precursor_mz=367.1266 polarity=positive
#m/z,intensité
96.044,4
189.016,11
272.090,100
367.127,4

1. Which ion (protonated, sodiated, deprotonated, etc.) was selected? [M+H]+
2. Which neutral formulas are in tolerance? C18H17F3N2O3 (+0.5 ppm), C9H24Cl2N6O5 (+2.2 ppm), C22H20FO2P (+2.3 ppm), C14H21F6O2P (+2.7 ppm), C14H24FN2O4PS (+4.0 ppm); 60 CHNOPSFCl formulas within 5 ppm
3. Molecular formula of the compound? C18H17F3N2O3
4. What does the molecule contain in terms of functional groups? amide; benzene ring; pyridine; piperidine; trifluoromethyl
5. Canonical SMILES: O=C(c1ccc(OC(F)(F)F)cc1)N1CCCC(Oc2ccncc2)C1
6. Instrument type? Orbitrap ID-X
7. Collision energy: 20% (normalized)
